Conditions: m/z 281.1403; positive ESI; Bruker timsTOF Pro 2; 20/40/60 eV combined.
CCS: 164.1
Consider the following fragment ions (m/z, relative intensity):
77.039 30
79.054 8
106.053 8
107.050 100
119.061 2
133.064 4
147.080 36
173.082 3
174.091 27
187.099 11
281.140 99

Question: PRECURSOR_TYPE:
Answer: [M+H]+
Question: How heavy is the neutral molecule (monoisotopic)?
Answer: 280.1324
Question: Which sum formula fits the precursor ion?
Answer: C16H17N4O+
Question: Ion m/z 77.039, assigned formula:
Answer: C6H5+
Question: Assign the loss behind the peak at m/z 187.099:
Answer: C6H6O
Question: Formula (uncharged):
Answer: C16H16N4O
Question: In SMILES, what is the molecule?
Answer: Cc1nc(-c2cccc(NCc3cccc(O)c3)c2)n[nH]1
